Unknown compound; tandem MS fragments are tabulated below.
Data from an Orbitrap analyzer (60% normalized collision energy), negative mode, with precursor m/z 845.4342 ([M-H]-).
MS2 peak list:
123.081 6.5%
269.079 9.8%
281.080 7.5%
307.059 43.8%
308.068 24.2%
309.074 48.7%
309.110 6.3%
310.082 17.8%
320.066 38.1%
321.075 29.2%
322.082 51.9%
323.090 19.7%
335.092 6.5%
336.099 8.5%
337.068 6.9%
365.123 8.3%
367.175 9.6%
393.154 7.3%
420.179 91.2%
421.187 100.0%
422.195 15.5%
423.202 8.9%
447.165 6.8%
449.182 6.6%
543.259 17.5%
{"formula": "C46H62N4O11", "name": "rifabutin", "smiles": "COC1C=COC2(C)Oc3c(C)c(O)c4c(O)c(c5c(c4c3C2=O)=NC2(CCN(CC(C)C)CC2)N=5)NC(=O)C(C)=CC=CC(C)C(O)C(C)C(O)C(C)C(OC(C)=O)C1C"}
